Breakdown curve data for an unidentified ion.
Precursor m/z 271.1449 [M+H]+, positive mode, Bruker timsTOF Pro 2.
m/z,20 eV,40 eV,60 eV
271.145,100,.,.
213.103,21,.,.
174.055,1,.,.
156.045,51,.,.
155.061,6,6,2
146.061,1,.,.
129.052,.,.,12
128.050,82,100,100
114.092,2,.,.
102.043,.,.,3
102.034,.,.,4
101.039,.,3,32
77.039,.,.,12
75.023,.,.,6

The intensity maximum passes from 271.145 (C16H19N2O2+) at low energy to 128.050 (C9H6N+) at high energy.
Fragment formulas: 213.103 C13H13N2O+; 156.045 C10H6NO+; 128.050 C9H6N+; 77.039 C6H5+
Proposed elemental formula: C16H18N2O2
Annotated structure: CC1COCC(C)N1C(=O)c1nccc2ccccc12
